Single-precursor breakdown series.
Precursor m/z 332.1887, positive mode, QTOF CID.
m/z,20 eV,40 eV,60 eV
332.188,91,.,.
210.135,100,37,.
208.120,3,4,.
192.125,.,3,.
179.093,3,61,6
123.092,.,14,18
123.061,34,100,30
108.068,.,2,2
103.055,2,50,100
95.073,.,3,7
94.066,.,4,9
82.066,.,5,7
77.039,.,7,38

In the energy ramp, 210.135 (C9H16N5O+) starts as the base peak and 103.055 (C8H7+) ends as it.
What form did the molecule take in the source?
[M+H]+
Can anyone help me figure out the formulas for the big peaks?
210.135 C9H16N5O+; 179.093 C8H11N4O+; 123.061 C8H8F+; 103.055 C8H7+; 77.039 C6H5+
From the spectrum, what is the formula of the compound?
C17H22FN5O
Enter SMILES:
CNC(=O)c1nc(C2CCN(C(C)c3ccccc3F)CC2)n[nH]1
